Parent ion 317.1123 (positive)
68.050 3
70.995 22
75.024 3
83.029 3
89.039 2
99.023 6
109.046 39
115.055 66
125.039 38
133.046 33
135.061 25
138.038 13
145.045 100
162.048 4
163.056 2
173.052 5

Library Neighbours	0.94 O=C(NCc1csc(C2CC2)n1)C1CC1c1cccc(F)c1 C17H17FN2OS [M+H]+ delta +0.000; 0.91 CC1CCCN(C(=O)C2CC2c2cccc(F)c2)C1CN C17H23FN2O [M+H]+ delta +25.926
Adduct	[M+H]+
Formula	C17H17FN2OS
Precursor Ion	C17H18FN2OS+
Smiles	O=C(NCc1csc(C2CC2)n1)C1CC1c1ccc(F)cc1
Instrument	Bruker timsTOF Pro 2
Collision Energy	60 eV
Ccs	179.4
